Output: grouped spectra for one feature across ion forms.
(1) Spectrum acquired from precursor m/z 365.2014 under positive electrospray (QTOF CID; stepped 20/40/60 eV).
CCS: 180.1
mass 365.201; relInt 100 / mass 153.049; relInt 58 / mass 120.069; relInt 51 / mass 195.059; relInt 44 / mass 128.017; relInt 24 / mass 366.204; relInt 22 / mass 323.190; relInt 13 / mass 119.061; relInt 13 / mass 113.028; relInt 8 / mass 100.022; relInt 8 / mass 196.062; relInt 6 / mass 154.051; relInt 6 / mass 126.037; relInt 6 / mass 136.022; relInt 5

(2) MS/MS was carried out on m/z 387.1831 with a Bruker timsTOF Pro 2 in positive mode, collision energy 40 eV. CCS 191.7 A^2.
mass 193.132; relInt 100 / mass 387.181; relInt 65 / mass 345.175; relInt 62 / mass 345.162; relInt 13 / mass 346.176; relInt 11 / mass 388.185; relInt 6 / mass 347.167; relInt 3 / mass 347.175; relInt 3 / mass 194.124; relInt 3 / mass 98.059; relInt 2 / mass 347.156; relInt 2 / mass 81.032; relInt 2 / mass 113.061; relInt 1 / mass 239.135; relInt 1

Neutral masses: 364.1941 from 365.2014 as [M+H]+; 364.1939 from 387.1831 as [M+Na]+.
Formula: C18H28N4O2S
Fragments: from the [M+Na]+ precursor, 347.167 C18H25N3O2S+, 345.175 C18H25N4OS+, 193.132 C9H18N2NaO+
Smiles: CC(=O)N(c1nc(CNC2CCC(=O)NC2C(C)(C)C)cs1)C1CC1
